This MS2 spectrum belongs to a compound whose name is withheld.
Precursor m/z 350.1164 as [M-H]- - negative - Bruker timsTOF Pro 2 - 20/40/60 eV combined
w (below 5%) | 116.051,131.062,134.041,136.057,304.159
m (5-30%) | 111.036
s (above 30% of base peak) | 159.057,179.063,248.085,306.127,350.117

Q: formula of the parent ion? C16H17FN3O5-
Fragment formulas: 306.127 C15H17FN3O3-; 248.085 C12H11FN3O2-; 179.063 C9H8FN2O-; 159.057 C9H7N2O-; 136.057 C8H7FN-; 116.051 C8H6N-
Anyone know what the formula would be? C16H18FN3O5
Translate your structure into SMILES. O=C(O)CC1COCCN1C(=O)c1cc(N2CCNC2=O)ccc1F
